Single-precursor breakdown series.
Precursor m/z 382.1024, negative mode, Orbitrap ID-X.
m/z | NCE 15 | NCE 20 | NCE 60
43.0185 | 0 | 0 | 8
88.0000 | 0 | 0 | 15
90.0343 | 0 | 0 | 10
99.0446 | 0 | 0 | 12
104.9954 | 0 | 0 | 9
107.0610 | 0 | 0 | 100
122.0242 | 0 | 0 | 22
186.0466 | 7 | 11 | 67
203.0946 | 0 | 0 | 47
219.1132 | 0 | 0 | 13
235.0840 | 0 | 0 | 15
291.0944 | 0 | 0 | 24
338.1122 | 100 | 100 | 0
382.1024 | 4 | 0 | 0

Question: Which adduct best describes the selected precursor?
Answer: [M-H]-
Question: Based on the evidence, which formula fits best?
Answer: C17H16F3N3O4
Question: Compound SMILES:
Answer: O=C(O)c1cnn(-c2cccc(NC(=O)C3CCCOC3)c2)c1C(F)(F)F
